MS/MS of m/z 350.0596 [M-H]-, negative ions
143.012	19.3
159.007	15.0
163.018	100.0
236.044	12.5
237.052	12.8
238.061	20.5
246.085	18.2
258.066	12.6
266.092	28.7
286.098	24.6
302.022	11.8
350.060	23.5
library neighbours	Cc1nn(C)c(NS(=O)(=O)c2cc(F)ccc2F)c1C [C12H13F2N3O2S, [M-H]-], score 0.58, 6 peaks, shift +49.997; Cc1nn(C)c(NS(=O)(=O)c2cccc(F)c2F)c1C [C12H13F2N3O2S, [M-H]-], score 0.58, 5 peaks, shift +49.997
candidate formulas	C13H14ClN7OS (-0.1 ppm), C13H13F4N3O2S (+1.2 ppm), C12H19FN3O2PS2 (+8.1 ppm); 114 CHNOPSFCl formulas within 10 ppm
formula	C13H13F4N3O2S
rdbe	7
groups	sulfonamide, benzene ring, pyrazole, trifluoromethyl, aryl fluoride
smiles	c1(S(=O)(=O)Nc2c(C)cnn2CC)ccc(C(F)(F)F)cc1F
instrument	Bruker timsTOF Pro 2
collision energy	40 eV
ccs	167.4
